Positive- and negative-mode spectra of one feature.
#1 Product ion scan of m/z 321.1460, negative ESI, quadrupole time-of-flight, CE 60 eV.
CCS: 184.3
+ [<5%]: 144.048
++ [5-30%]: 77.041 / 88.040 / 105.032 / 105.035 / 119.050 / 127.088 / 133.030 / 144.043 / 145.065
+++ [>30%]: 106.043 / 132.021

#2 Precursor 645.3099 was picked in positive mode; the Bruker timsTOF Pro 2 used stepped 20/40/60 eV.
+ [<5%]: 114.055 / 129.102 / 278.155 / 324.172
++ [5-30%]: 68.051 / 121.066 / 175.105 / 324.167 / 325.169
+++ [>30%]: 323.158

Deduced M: 322.1533 from 321.1460 as [M-H]-; 322.1513 from 645.3099 as [2M+H]+.
Formula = C16H22N2O5
Fragments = from the [M-H]- precursor, 145.065 C10H9O-, 133.030 C8H5O2-, 132.021 C8H4O2-, 106.043 C7H6O-, 105.035 C7H5O-
Smiles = CN(CC(=O)O)C1CN(C(=O)Cc2ccc(OC)cc2)CC1O
